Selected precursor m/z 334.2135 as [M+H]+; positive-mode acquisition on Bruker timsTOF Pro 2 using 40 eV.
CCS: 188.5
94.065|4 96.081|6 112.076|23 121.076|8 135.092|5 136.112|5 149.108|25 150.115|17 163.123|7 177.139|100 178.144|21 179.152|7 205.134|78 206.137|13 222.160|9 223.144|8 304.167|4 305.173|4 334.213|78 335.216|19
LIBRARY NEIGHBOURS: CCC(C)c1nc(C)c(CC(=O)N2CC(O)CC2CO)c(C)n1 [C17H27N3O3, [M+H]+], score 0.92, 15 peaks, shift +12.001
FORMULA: C18H27N3O3
FRAGMENTS: 205.134 C12H17N2O+, 177.139 C11H17N2+, 150.115 C9H14N2+, 149.108 C9H13N2+, 112.076 C6H10NO+
SMILES: CCC(C)c1nc(C)c(CC(=O)NC2CCC(C(=O)O)C2)c(C)n1
